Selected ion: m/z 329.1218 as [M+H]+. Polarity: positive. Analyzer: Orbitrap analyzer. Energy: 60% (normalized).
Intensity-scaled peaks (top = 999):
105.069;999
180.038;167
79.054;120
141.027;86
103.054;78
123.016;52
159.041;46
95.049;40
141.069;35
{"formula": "C14H15F3N4O2", "smiles": "Cn1c(C(F)(F)F)nn(CC(=O)NCCc2ccccc2)c1=O"}
